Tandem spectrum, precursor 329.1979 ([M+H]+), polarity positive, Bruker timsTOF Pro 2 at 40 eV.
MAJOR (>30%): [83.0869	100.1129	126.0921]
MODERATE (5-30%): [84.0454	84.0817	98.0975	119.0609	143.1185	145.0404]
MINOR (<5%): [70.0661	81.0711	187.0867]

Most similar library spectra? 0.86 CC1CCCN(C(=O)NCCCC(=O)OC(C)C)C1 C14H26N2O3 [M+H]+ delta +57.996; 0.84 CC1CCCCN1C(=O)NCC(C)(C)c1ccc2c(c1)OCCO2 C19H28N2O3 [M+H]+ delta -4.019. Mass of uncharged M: 328.1899. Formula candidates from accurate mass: C18H24N4O2 (+2.1 ppm), C13H24F4N4O (+6.1 ppm), C12H29ClN4O4 (+8.8 ppm), C16H23F3N4 (+9.6 ppm); 29 CHNOPSFCl formulas within 10 ppm. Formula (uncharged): C18H24N4O2. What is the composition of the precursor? C18H25N4O2+. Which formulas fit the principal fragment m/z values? 126.0921 C7H12NO+, 100.1129 C6H14N+, 98.0975 C6H12N+, 84.0817 C5H10N+, 83.0869 C6H11+. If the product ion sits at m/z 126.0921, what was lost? C11H13N3O. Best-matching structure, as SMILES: CC1CCCN(C(=O)NCC(C)c2nc(-c3ccccc3)no2)C1.
